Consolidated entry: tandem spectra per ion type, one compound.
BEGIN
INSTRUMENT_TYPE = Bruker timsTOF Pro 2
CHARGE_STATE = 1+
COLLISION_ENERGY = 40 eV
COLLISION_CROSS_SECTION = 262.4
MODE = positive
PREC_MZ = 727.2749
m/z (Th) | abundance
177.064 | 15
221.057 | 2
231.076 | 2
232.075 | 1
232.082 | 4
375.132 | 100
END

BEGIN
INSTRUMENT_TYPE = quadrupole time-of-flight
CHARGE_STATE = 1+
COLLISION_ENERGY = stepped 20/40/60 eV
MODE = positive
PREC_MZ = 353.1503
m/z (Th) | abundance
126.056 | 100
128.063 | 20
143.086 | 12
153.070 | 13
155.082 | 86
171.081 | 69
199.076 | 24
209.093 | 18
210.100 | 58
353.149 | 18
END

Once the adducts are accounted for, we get 352.1428 from 727.2749 as [2M+Na]+; 352.1430 from 353.1503 as [M+H]+.
1. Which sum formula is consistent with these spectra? C20H20N2O4
2. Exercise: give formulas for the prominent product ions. from the [M+H]+ precursor, 210.100 C10H14N2O3+; 199.076 C13H11O2+; 171.081 C12H11O+; 155.082 C7H11N2O2+; 126.056 C6H8NO2+
3. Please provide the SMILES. CC(Oc1cccc2ccccc12)C(=O)N1CC(c2cc(CO)on2)C1
